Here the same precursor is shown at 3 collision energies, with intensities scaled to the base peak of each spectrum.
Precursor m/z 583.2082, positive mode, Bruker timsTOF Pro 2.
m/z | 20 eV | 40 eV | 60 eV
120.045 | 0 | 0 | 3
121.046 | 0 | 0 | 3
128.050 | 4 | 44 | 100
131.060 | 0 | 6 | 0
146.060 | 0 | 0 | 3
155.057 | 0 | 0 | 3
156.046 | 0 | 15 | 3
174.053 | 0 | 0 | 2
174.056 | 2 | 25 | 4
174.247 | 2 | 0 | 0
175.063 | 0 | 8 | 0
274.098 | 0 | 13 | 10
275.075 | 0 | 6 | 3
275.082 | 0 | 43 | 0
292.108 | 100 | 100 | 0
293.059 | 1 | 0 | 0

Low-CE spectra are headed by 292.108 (C17H14N3O2+); high-CE spectra are headed by 128.050 (C9H6N+).
{"adduct": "[2M+H]+", "formula": "C17H13N3O2", "smiles": "NC(=O)c1cccc(NC(=O)c2nccc3ccccc23)c1", "name": "N-(3-carbamoylphenyl)isoquinoline-1-carboxamide"}
